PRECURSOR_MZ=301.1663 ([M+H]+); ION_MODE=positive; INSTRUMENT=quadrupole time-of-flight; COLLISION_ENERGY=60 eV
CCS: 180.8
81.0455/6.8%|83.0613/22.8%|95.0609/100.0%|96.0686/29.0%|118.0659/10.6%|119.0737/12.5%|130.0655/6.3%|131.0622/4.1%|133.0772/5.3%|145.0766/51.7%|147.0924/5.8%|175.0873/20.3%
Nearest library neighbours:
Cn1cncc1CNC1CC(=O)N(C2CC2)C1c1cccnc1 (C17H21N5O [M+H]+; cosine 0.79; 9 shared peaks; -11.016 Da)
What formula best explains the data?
C16H20N4O2
Which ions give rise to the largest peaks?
175.0873 C10H11N2O+, 145.0766 C9H9N2+, 96.0686 C5H8N2+, 95.0609 C5H7N2+, 83.0613 C4H7N2+
Resolved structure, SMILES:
N1(COC)C(=O)CCc2cc(NCc3cncn3C)ccc21
So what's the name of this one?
1-(methoxymethyl)-6-{[(1-methyl-1H-imidazol-5-yl)methyl]amino}-1,2,3,4-tetrahydroquinolin-2-one
